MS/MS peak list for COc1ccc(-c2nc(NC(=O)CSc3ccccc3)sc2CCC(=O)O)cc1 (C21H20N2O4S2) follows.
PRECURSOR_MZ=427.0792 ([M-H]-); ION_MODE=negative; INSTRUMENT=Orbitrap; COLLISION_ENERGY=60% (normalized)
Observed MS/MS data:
m/z 41.0140 (11)
m/z 41.9980 (8)
m/z 56.9798 (5)
m/z 57.9750 (29)
m/z 109.0110 (75)
m/z 117.0450 (13)
m/z 147.9981 (6)
m/z 149.0057 (32)
m/z 163.0216 (5)
m/z 175.0214 (7)
m/z 176.0291 (100)
m/z 183.0555 (7)
m/z 184.0634 (7)
m/z 191.0275 (63)
m/z 191.0524 (34)
m/z 199.0864 (13)
m/z 203.0271 (6)
m/z 205.0427 (5)
m/z 217.0431 (12)
